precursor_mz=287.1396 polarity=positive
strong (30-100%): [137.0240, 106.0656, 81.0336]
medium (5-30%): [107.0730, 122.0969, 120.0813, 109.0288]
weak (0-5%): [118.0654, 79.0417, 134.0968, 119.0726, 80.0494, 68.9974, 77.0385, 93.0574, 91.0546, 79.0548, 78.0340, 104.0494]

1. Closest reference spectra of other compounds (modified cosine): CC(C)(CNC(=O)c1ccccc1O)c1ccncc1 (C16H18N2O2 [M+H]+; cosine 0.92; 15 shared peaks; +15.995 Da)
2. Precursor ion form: [M+H]+
3. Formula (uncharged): C16H18N2O3
4. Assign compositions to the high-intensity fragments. 137.0240 C7H5O3+; 106.0656 C7H8N+; 81.0336 C5H5O+
5. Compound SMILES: CC(C)(CNC(=O)c1ccc(O)cc1O)c1ccncc1
6. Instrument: Bruker timsTOF Pro 2
7. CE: 60 eV
8. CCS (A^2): 169.2
